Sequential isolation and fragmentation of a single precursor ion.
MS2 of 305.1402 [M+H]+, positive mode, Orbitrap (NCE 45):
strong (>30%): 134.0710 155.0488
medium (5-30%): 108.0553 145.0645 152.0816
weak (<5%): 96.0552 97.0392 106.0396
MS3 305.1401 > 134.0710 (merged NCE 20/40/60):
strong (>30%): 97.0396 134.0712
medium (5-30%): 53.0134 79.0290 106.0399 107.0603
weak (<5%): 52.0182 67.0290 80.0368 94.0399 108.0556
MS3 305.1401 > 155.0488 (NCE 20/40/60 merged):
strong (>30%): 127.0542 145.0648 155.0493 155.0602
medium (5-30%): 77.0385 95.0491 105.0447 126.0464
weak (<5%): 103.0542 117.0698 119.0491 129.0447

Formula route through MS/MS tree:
C18H17N4O+ -(C11H9NO)-> C7H8N3+
C18H17N4O+ -(C7H10N4)-> C11H7O+
Which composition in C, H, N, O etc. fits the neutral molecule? C18H16N4O
Connectivity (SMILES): O=C(c1cccc2ccccc12)N1CC(Nc2ncccn2)C1
